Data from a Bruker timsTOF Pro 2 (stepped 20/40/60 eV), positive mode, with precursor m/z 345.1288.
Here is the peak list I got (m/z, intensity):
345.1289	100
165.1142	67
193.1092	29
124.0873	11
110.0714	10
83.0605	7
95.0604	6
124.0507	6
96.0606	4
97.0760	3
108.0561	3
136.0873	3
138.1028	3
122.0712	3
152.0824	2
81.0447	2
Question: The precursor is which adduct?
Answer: [M+H]+
Question: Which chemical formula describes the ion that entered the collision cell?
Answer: C13H16F3N6O2+
Question: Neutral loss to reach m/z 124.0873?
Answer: C7H6F3N3O2
Question: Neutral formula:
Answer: C13H15F3N6O2
Question: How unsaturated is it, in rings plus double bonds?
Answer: 8
Question: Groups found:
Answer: lactam; tertiary amine; piperazine; pyrazole; trifluoromethyl
Question: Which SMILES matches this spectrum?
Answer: Cn1cc(N2CCN(Cc3nc(CC(F)(F)F)no3)CC2=O)cn1
